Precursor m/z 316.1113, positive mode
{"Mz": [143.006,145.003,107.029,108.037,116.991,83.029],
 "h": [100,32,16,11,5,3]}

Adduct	[M+H]+
Neutral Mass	315.1037
Formula	C15H19ClFNO3
Smiles	C1(C(CNCc2ccc(Cl)cc2F)C(=O)O)CCOCC1
Instrument	Bruker timsTOF Pro 2
Collision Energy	60 eV
Ccs	170.1
